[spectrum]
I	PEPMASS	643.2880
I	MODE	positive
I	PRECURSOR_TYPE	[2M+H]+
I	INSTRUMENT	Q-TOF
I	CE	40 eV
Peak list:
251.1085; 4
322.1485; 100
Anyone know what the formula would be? C15H17F2N5O
